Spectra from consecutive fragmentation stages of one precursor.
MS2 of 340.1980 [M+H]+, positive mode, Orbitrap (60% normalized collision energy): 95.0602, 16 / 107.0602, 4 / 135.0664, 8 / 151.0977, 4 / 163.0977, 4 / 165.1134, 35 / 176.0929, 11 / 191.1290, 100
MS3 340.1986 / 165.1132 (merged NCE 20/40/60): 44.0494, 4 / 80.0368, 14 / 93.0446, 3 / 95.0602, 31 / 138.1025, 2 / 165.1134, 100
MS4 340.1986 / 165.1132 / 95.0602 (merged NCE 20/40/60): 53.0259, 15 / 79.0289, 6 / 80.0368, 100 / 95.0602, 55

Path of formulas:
C16H22N9+, minus C8H9N5 gives C8H13N4+
What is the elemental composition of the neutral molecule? C16H21N9
Any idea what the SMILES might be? Cc1nnc2ccc(N3CCN(c4cc(N(C)C)ncn4)CC3)nn12
